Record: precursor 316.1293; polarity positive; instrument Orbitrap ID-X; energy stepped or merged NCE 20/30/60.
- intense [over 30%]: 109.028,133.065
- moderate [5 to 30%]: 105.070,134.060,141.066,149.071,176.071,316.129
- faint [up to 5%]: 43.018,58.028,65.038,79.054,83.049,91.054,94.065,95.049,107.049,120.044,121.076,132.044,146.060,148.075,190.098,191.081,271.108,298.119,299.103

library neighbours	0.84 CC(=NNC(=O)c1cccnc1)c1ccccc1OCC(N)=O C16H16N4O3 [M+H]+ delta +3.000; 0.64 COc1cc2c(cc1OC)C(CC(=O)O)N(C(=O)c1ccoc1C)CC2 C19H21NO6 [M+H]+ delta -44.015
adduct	[M+H]+
neutral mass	315.1219
candidate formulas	C16H17N3O4 (+0.4 ppm), C9H14F5N7 (-3.4 ppm), C11H17F4N3O3 (+4.5 ppm), C11H26ClN3OS2 (+4.6 ppm); 22 CHNOPSFCl formulas within 5 ppm
formula	C16H17N3O4
fragments	176.071 C10H10NO2+, 133.065 C9H9O+, 109.028 C6H5O2+
smiles	CC(=NNC(=O)c1ccoc1C)c1ccccc1OCC(N)=O
